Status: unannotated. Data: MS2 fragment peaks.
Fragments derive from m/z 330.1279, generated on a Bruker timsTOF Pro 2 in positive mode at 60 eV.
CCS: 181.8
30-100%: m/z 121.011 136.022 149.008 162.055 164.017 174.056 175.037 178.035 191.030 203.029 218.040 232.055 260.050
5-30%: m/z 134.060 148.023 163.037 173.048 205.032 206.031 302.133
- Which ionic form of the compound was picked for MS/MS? [M+H]+
- What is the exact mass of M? 329.1198
- Formula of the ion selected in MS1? C17H20N3O2S+
- Which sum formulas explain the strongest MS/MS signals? 260.050 C12H10N3O2S+; 232.055 C11H10N3OS+; 218.040 C10H8N3OS+; 203.029 C10H7N2OS+; 191.030 C9H7N2OS+; 148.023 C8H6NS+; 136.022 C7H6NS+; 134.060 C8H8NO+
- Annotation, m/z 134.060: C8H8NO+
- Proposed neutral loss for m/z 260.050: C5H10
- Chemical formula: C17H19N3O2S
- Double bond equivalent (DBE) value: 10
- Detected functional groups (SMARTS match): lactam; aniline nitrogen; benzene ring; piperidine; thiazole
- Structure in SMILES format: CC1CCCN(c2nc(-c3ccc4c(c3)NC(=O)CO4)cs2)C1
